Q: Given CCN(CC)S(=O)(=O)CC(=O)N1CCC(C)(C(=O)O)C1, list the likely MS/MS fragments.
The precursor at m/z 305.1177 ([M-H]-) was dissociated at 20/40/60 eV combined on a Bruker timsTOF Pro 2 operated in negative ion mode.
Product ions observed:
INTENSE, >30%:
128.072, 152.072, 162.023, 176.039, 232.029
MODERATE, 5-30%:
79.958, 103.957, 305.119
